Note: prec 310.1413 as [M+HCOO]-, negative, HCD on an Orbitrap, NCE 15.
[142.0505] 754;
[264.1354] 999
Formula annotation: C13H19N3O3. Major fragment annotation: 264.1354 C13H18N3O3-; 142.0505 C6H8NO3-. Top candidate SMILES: OCC1(NC(=O)Nc2ccc(C)nc2C)CCOC1.
